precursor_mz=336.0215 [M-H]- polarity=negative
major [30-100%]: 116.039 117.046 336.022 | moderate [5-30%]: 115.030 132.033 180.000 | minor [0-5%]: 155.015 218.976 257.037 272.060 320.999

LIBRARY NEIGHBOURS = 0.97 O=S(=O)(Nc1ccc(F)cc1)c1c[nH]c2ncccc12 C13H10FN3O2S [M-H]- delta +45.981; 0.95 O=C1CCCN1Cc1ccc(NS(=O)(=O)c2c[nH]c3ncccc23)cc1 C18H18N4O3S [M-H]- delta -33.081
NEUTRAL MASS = 337.0288
CANDIDATE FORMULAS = C14H12ClN3O3S (0.0 ppm), C22H8ClNO (-2.0 ppm), C8H13F2NO9S (+2.6 ppm); 103 CHNOPSFCl formulas within 10 ppm
FORMULA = C14H12ClN3O3S
FRAGMENTS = 117.046 C7H5N2-; 116.039 C7H4N2-; 115.030 C7H3N2-
SMILES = COc1ccc(NS(=O)(=O)c2c[nH]c3ncccc23)cc1Cl
INSTRUMENT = Bruker timsTOF Pro 2
COLLISION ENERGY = 20/40/60 eV combined
CCS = 167.8
